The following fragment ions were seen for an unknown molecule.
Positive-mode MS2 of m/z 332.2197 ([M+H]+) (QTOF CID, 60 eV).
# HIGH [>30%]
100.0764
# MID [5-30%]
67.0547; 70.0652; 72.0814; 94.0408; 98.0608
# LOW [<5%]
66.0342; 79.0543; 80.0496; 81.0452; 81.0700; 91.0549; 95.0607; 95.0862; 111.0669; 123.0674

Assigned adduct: [M+H]+. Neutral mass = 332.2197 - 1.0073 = 331.2124 Da.
16 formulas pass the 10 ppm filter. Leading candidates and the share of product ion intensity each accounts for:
C16H25N7O +1.1 ppm, 100%
C13H26FN7O2 -2.3 ppm, 100%
C14H30N5O2P -3.9 ppm, 100%
C13H29N7OS -9.1 ppm, 100%
C16H30FN3OS +9.2 ppm, 100%
Result: C16H25N7O (+1.1 ppm, RDBE 8). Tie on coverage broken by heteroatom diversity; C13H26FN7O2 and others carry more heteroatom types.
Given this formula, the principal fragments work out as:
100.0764 C5H10NO+, loss of C11H16N6; methylene-morpholinium
98.0608 C5H8NO+, loss of C11H18N6
91.0549 C7H7+, loss of C9H19N7O
81.0700 C6H9+, loss of C10H17N7O
72.0814 C4H10N+, loss of C12H16N6O
70.0652 C4H8N+, loss of C12H18N6O
67.0547 C5H7+, loss of C11H19N7O
Annotation: c1cc2nnnn2nc1NCC1(CN2CCOCC2)CCCCC1, C16H25N7O
